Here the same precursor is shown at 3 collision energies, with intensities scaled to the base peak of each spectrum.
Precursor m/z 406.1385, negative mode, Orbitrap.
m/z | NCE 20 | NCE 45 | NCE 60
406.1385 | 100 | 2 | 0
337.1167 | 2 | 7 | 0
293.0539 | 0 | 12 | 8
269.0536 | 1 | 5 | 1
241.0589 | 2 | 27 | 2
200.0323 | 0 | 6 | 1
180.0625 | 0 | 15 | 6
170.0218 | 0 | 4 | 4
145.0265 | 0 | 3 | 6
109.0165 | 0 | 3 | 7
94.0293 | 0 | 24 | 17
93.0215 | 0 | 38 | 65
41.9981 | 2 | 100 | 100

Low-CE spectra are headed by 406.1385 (C20H19F3N3O3-); high-CE spectra are headed by 41.9981 (CNO-).
Adduct: [M-H]-
Formula: C20H20F3N3O3
Smiles: CC(C)Oc1cncc(C(=O)N2CCNC(=O)C2c2ccc(C(F)(F)F)cc2)c1
